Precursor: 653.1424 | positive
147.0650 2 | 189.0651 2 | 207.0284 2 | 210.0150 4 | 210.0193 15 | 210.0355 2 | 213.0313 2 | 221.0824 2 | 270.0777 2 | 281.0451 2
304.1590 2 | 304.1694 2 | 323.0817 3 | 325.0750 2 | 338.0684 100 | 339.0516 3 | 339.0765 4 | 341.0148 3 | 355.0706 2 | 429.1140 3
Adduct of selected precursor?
[2M+Na]+
What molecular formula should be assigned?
C13H17NO6S
Annotate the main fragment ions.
210.0193 C7H9NNaO3S+
Connectivity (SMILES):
c1cccc(S(=O)(=O)NC2(C(=O)O)CCOCC2)c1OC
Instrument:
Bruker timsTOF Pro 2
Energy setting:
20/40/60 eV combined
Collision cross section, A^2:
239.6
